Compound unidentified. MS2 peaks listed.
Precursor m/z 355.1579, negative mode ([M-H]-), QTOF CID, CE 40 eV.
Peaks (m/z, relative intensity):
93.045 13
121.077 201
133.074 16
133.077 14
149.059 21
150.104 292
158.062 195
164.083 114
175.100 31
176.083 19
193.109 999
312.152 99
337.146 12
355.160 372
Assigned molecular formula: C19H21FN4O2
Inferred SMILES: NC(=O)c1c[nH]c(C2CCN(C(=O)C3CC3c3ccccc3F)CC2)n1
